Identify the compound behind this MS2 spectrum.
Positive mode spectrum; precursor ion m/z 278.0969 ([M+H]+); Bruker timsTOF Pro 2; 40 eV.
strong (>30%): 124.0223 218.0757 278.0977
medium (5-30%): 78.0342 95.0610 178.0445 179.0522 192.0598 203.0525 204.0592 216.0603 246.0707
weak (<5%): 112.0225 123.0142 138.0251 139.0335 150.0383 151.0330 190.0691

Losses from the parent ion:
CH4O (methanol) to 246.0707; C3H6O2 (C3H6O2 (methyl acetate or propionic acid)) to 204.0592
State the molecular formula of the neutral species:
C13H15N3O2S
Give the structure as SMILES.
COC(=O)C1CCc2nnc(-c3ccc(C)s3)n2C1
Which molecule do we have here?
methyl 3-(5-methylthiophen-2-yl)-5H,6H,7H,8H-[1,2,4]triazolo[4,3-a]pyridine-6-carboxylate
